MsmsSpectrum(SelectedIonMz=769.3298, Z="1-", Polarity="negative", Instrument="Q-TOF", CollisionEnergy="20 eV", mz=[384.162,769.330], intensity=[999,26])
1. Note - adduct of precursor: [2M-H]-
2. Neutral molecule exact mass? 385.1689
3. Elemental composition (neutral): C22H24FNO4
4. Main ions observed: 384.162 C22H23FNO4-
